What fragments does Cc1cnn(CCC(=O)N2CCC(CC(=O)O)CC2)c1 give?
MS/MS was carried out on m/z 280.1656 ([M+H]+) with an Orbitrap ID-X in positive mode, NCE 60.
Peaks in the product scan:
- >30%: 55.0177 [C3H3O+] 82.0648 [C5H8N+] 83.0601 [C4H7N2+] 126.0911 [C7H12NO+] 144.1017 [C7H14NO2+]
- 5-30%: 81.0696 [C6H9+] 85.0645 [C5H9O+] 137.0707 [C7H9N2O+]
- <5%: 95.0600 [C5H7N2+] 138.0910 [C8H12NO+] 152.0703 [C8H10NO2+] 198.1125 [C10H16NO3+]
